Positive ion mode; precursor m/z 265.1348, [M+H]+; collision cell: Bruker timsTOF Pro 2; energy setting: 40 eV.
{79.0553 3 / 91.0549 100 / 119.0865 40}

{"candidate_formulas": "C14H17FN2O2 (+0.4 ppm), C17H16N2O (+4.8 ppm), C9H17F5N2O (+5.4 ppm); 14 CHNOPSFCl formulas within 10 ppm", "formula": "C17H16N2O", "smiles": "CC(C)(c1ccccc1)c1nc(-c2ccccc2)no1"}
